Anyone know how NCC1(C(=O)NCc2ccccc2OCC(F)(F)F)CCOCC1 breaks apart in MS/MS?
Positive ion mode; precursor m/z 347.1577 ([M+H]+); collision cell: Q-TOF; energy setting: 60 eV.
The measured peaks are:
91.0550 100
97.0656 3
189.0531 10
CCS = 175.8
